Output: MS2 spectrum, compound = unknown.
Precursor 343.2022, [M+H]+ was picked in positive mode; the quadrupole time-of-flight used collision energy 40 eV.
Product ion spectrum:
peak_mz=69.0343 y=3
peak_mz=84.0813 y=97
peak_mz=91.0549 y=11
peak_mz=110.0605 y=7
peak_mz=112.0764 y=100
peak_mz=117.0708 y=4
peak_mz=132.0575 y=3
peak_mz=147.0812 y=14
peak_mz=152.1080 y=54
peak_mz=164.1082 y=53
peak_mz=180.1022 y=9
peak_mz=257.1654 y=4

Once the [M+H]+ adduct is accounted for, M = 343.2022 - 1.0073 = 342.1949 Da.
38 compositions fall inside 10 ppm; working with C20H26N2O3 (+1.7 ppm; RDBE 9).
What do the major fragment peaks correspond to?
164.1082 C10H14NO+, loss of C10H13NO2
152.1080 C9H14NO+, loss of C11H13NO2
147.0812 C10H11O+, loss of C10H16N2O2
112.0764 C6H10NO+, loss of C14H17NO2
84.0813 C5H10N+, loss of C15H17NO3; tetrahydropyridinium (piperidine type)
Bond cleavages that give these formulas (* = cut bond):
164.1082 *NC1(c2cccc(OC)c2)CC1
152.1080 *C1CCCN(C(=O)C2CC2)C1
147.0812 *C1(c2cccc(OC)c2)CC1
84.0813 *C1CCCN(*)C1
Note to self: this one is COc1cccc(C2(NC(=O)C3CCCN(C(=O)C4CC4)C3)CC2)c1, C20H26N2O3.
